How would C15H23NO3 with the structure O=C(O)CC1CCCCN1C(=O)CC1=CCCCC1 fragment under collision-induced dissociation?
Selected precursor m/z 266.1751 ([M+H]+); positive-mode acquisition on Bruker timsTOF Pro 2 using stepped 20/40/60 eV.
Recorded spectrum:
79.0547|3[C6H7+] 81.0704|5[C6H9+] 84.0813|70[C5H10N+] 95.0862|25[C7H11+] 123.0810|2[C8H11O+] 126.0920|4[C7H12NO+] 128.0713|28[C6H10NO2+] 144.1026|100[C7H14NO2+] 206.1551|21[C13H20NO+] 248.1658|10[C15H22NO2+] 266.1758|51[C15H24NO3+]
